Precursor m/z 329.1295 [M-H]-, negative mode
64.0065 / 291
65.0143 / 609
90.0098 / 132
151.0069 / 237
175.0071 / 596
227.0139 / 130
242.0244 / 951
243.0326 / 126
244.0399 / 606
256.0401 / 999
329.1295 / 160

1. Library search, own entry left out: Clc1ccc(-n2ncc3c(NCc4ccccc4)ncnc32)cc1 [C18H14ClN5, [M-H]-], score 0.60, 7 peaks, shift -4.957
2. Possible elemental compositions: C10H23FN4O5S (-1.6 ppm), C14H18N8S (-2.2 ppm), C8H17F3N8O3 (-2.4 ppm), C16H19ClN6 (+2.4 ppm), C11H24FN2O6P (+3.6 ppm); 29 CHNOPSFCl formulas within 5 ppm
3. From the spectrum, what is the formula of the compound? C16H19ClN6
4. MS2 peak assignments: 256.0401 C12H7ClN5-; 244.0399 C11H7ClN5-; 243.0326 C11H6ClN5-; 242.0244 C11H5ClN5-; 227.0139 C11H4ClN4-
5. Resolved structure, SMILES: c1nc(NCCCN(C)C)c2cnn(-c3ccc(Cl)cc3)c2n1
6. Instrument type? Orbitrap ID-X
7. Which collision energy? NCE 60
